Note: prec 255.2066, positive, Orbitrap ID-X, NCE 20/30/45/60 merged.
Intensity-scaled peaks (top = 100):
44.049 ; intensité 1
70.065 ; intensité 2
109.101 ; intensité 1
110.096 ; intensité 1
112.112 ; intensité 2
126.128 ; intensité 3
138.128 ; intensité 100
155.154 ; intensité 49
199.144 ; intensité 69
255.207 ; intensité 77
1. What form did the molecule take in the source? [M+H]+
2. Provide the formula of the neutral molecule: C14H26N2O2
3. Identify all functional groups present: secondary amine, carbamate, piperidine
4. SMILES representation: CC(C)(C)OC(=O)N1CCC2(CCNCC2)CC1
